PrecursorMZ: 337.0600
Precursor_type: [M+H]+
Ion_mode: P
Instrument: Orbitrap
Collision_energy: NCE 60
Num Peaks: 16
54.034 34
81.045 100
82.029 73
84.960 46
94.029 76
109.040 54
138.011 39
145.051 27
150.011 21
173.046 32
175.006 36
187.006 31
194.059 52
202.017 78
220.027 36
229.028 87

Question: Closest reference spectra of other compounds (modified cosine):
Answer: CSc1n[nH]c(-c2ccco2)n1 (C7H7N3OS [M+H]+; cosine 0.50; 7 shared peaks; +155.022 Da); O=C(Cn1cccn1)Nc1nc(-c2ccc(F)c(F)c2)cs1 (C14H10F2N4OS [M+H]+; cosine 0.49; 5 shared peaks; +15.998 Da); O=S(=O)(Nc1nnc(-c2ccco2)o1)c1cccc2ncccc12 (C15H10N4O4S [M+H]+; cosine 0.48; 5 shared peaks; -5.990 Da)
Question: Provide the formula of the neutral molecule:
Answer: C16H9ClN6O
Question: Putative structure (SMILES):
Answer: Clc1ccccc1-n1ncc2c1ncn1nc(-c3ccco3)nc21
